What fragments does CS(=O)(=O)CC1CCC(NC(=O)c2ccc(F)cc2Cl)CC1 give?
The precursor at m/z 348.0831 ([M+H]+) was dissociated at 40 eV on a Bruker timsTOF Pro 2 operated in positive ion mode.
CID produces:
95.086[20] [C7H11+],128.991[5] [C6H3ClF+],156.986[100] [C7H3ClFO+],174.013[23]
CCS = 172.8
